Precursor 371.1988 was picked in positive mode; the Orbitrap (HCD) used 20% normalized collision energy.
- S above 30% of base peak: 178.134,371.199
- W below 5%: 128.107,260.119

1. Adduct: [M+H]+
2. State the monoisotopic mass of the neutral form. 370.1917
3. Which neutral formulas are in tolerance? C19H23FN6O (-0.6 ppm), C20H31ClO4 (+1.2 ppm), C21H27ClN4 (-2.4 ppm), C18H27FN2O5 (+3.0 ppm), C11H30N8O2S2 (-4.8 ppm); 32 CHNOPSFCl formulas within 5 ppm
4. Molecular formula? C19H23FN6O
5. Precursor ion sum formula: C19H24FN6O+
6. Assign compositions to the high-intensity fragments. 178.134 C10H16N3+
7. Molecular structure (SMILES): COc1ccc2c(NC3CCCN(c4cc(C)nn4C)C3)ncnc2c1F
8. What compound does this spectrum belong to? N-[1-(1,3-dimethyl-1H-pyrazol-5-yl)piperidin-3-yl]-8-fluoro-7-methoxyquinazolin-4-amine
